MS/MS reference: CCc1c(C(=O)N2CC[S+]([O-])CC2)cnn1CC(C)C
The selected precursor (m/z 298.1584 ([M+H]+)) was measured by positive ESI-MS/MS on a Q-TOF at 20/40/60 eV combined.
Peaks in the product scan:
- Tall (30-100%): 123.056	179.118	298.159
- Medium (5-30%): 95.061	197.129
- Short (0-5%): 97.077	102.038	108.032	141.066	242.096
CCS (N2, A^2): 171.1
